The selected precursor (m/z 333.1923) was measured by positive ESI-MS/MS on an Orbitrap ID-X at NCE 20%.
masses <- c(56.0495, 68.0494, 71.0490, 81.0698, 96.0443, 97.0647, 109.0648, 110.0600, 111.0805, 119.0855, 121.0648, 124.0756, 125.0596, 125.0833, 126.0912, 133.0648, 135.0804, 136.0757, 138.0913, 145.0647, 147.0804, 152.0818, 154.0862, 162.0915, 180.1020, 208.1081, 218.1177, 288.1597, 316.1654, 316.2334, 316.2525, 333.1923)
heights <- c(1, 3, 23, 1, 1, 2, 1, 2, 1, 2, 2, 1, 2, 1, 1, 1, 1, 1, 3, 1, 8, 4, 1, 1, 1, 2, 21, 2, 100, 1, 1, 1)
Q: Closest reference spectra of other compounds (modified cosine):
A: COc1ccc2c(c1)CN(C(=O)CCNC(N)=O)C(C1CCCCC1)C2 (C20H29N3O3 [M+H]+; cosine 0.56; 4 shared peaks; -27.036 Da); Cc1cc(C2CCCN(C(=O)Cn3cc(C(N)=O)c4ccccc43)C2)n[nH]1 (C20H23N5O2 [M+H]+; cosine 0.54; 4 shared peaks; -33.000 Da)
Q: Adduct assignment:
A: [M+H]+
Q: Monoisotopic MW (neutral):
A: 332.1848
Q: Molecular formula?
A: C17H24N4O3
Q: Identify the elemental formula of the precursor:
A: C17H25N4O3+
Q: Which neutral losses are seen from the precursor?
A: H3N (ammonia) to 316.1654
Q: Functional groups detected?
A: alcohol; primary amine; benzene ring
Q: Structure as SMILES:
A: Cc1ccccc1OCC(O)Cn1cc(C(N)C2CCCO2)nn1
